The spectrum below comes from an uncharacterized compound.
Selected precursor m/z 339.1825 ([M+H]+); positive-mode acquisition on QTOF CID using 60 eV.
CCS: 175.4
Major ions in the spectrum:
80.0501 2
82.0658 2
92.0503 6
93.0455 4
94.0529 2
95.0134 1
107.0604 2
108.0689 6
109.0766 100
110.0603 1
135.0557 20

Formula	C19H22N4O2
Smiles	Cc1cnccc1NC(=O)NCc1ccc(CN2CCCC2=O)cc1
